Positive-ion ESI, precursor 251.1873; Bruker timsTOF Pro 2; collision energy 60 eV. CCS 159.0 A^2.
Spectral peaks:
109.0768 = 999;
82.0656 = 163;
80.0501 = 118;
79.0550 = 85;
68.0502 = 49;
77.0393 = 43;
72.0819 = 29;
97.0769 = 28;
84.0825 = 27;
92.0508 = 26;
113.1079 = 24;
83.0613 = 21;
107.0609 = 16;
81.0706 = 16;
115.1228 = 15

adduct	[M+H]+
formula	C13H22N4O
smiles	CCN1CCN(C(=O)Cn2nc(C)cc2C)CC1
